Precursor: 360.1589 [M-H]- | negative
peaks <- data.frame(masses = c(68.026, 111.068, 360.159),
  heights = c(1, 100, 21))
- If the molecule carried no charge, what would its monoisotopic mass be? 361.1669
- Molecular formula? C18H24ClN5O
- Major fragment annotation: 111.068 C4H7N4-
- rdbe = 9
- Identify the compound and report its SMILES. CN(Cc1nnc[nH]1)C(=O)NC1CCCCCC1c1ccc(Cl)cc1
- Instrument: Bruker timsTOF Pro 2
- Which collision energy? 20 eV
- CCS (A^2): 186.9
